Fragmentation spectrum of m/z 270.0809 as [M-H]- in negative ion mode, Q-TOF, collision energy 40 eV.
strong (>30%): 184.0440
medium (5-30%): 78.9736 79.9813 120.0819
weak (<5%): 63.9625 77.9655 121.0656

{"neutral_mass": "271.0878", "precursor_ion": "C12H16NO4S-", "fragments": "184.0440 C8H10NO2S-; 79.9813 H2NO2S-; 78.9736 HNO2S-; 63.9625 O2S-", "formula": "C12H17NO4S", "rdbe": "5", "groups": "carboxylic acid; sulfonamide; benzene ring", "smiles": "Cc1ccc(C)c(S(=O)(=O)NCCCC(=O)O)c1"}
